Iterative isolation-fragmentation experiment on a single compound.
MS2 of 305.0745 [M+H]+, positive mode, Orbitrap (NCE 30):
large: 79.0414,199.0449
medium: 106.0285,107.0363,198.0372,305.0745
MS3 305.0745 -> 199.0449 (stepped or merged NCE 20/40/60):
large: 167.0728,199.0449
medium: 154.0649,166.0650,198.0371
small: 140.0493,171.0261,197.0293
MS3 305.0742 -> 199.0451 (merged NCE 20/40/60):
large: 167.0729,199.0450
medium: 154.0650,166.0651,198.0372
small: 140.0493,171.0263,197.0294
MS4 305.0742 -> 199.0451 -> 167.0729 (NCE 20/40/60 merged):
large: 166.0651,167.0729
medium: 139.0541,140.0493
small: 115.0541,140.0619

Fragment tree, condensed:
C18H13N2OS+ -(C6H4NO)-> C12H9NS+ -(S)-> C12H9N+
1. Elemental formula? C18H12N2OS
2. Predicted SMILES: c12ccccc1Sc1ccccc1N2C(=O)c1ccncc1
